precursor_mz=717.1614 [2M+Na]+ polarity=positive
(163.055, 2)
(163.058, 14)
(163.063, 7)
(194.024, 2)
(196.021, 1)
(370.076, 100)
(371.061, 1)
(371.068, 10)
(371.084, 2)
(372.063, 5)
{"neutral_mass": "347.0852", "formula": "C15H14FN5O2S", "smiles": "Cc1nnc(SCc2ncc(-c3cccc(F)c3)o2)n1CC(N)=O", "instrument": "Bruker timsTOF Pro 2", "collision_energy": "40 eV", "ccs": "252.6"}
